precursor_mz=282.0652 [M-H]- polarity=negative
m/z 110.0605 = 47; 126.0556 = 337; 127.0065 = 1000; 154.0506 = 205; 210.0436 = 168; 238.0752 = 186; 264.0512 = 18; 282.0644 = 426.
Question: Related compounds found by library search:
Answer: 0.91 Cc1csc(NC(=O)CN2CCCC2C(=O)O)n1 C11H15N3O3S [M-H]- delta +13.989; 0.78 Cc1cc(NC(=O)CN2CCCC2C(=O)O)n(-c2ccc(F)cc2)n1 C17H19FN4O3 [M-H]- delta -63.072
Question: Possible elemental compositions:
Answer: C12H14ClN3O3 (+0.4 ppm), C10H18FNO3S2 (+4.5 ppm), C8H7F2N9O (-6.0 ppm), C9H14FNO8 (+7.5 ppm); 34 CHNOPSFCl formulas within 10 ppm
Question: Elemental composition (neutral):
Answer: C12H14ClN3O3
Question: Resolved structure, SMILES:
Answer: O=C(CN1CCCC1C(=O)O)Nc1ccc(Cl)cn1
Question: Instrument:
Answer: Bruker timsTOF Pro 2
Question: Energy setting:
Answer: 20 eV
Question: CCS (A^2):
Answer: 177.2
